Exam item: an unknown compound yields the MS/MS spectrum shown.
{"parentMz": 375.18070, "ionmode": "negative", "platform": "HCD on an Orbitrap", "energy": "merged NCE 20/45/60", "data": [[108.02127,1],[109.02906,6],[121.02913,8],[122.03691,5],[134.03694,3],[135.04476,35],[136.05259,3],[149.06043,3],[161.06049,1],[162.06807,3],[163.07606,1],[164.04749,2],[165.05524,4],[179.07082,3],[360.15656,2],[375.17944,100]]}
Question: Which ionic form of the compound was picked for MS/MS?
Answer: [M-H]-
Question: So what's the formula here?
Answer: C21H28O6
Question: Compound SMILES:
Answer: COc1cc(CCC(O)CC(O)CCc2ccc(O)c(OC)c2)ccc1O
Question: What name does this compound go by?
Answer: 1,7-bis(4-hydroxy-3-methoxyphenyl)heptane-3,5-diol
